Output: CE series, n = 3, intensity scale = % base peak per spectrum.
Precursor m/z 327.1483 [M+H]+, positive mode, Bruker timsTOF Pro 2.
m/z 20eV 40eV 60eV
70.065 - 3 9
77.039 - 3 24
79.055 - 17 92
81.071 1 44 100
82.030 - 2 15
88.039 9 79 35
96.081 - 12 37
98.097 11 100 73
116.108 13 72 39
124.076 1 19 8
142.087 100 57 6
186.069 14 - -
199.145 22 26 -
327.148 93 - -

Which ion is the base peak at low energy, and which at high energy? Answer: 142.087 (C7H12NO2+) and 81.071 (C6H9+), respectively.
What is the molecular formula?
C16H23ClN2O3
Enter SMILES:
CC(CNC(=O)N1CCCC(CO)C1)Oc1ccc(Cl)cc1
